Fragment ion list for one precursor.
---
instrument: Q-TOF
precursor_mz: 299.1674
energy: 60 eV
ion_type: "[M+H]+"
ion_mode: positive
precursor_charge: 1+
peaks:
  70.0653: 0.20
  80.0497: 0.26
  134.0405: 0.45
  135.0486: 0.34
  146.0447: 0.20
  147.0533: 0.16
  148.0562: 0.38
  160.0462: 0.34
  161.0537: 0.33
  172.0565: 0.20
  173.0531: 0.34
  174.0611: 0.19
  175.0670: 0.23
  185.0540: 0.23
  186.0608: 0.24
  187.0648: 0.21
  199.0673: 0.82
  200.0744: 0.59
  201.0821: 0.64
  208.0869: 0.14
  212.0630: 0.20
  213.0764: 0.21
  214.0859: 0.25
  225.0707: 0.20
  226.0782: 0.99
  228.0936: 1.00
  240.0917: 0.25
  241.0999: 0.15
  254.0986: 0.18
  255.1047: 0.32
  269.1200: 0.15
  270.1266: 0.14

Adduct [M+H]+ -> M = 299.1674 - 1.0073 = 298.1601 Da
Considering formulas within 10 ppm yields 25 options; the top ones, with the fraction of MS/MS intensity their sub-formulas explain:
C17H19FN4 +2.5 ppm, 82%
C10H27N4O2PS +3.0 ppm, 72%
C7H17F3N10 +3.9 ppm, 77%
C9H23FN6O2S +4.7 ppm, 65%
Fragment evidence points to C17H19FN4; deviation +2.5 ppm, 10 rings plus double bonds.
Formulas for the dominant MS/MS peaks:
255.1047 C14H12FN4+, loss of C3H8
240.0917 C14H11FN3+, loss of C3H9N
228.0936 C13H11FN3+, loss of C4H9N
226.0782 C13H9FN3+, loss of C4H11N
225.0707 C13H8FN3+, loss of C4H12N
Which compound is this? 2-ethyl-3-(4-fluorophenyl)-N,N,5-trimethylpyrazolo[1,5-a]pyrimidin-7-amine, C17H19FN4, SMILES CCc1nn2c(N(C)C)cc(C)nc2c1-c1ccc(F)cc1.
